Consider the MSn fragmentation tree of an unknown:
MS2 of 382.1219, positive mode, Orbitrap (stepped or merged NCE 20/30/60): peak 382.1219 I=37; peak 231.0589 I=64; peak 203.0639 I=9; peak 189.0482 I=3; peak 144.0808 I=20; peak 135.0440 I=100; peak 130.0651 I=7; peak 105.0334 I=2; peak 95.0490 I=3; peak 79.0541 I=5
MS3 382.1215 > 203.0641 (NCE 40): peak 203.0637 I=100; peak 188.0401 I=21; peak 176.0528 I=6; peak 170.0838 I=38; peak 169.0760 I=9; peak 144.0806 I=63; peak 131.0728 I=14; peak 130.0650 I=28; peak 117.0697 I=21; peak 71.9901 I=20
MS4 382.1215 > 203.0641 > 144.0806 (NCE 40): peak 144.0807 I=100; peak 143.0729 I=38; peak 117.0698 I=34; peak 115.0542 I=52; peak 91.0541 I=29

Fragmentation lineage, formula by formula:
C20H20N3O3S+ -(C9H9NO3)-> C11H11N2S+ -(CHNS)-> C10H10N+
- What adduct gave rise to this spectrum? [M+H]+
- Write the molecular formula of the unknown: C20H19N3O3S
- Structure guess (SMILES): Cc1ccccc1-n1ccnc1SCC(=O)NCc1ccc2c(c1)OCO2
